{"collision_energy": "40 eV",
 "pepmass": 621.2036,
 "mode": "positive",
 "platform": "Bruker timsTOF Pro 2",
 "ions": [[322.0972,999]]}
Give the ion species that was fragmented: [2M+Na]+. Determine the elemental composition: C16H14FN3O2. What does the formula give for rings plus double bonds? 11.
